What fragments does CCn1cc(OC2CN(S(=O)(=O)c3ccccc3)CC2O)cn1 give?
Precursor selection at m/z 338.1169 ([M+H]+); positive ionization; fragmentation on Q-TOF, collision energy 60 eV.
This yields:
68.050 2 / 77.039 100 / 84.033 3 / 85.040 19 / 86.060 2 / 95.061 2 / 97.011 2 / 97.041 2 / 97.077 4 / 113.072 25 / 125.005 3 / 155.082 2
CCS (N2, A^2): 173.7
